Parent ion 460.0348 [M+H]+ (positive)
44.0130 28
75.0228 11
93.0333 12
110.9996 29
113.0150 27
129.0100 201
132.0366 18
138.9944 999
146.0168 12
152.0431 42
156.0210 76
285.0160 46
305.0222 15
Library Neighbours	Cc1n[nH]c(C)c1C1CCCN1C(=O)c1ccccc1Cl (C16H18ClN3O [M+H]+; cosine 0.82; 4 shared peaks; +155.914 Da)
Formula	C18H11Cl2F4N5O
Groups	amide, aniline nitrogen, guanidine, benzene ring, pyrazole, trifluoromethyl, aryl fluoride
Name	Parimifasor
Smiles	O=C(NC(=Nc1cc(C(F)(F)F)[nH]n1)Nc1cc(F)cc(Cl)c1)c1cccc(Cl)c1
Instrument	Orbitrap ID-X
Collision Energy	60% (normalized)
